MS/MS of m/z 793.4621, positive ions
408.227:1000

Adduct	[2M+Na]+
Formula	C22H31N3O3
Instrument	Bruker timsTOF Pro 2
Collision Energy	60 eV
Ccs	281.6
